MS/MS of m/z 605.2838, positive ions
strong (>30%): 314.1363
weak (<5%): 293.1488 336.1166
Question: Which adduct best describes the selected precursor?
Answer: [2M+Na]+
Question: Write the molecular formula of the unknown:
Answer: C16H21NO4
Question: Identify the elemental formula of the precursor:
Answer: C32H42N2NaO8+
Question: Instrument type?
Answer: Bruker timsTOF Pro 2
Question: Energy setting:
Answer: 20 eV
Question: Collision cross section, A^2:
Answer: 235.6
